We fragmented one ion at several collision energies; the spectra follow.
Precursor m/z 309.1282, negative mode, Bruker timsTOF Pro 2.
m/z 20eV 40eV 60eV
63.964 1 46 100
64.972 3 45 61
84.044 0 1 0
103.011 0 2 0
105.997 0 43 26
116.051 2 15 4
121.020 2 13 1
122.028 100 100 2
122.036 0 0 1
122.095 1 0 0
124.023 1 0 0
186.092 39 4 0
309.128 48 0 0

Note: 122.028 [C3H8NO2S-] is the top peak at low CE, replaced by 63.964 [O2S-] once the energy is high.
ADDUCT	[M-H]-
FRAGMENTS	186.092 C12H12NO-, 122.028 C3H8NO2S-, 121.020 C3H7NO2S-, 116.051 C8H6N-, 105.997 C2H4NO2S-, 64.972 HO2S-, 63.964 O2S-
FORMULA	C15H22N2O3S
SMILES	CC(C)NS(=O)(=O)Cc1ccccc1CNC(=O)C1CC1
